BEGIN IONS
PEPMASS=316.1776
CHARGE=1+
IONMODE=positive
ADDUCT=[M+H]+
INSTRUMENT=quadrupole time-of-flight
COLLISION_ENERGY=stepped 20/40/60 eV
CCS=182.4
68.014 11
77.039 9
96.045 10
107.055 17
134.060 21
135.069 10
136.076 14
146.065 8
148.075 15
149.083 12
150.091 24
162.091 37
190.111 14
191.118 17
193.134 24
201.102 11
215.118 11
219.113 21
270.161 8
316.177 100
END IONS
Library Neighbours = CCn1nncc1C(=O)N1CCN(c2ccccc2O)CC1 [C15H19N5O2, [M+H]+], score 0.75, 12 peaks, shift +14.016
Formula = C16H21N5O2
Smiles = CCn1nncc1C(=O)N1CCN(c2cccc(OC)c2)CC1
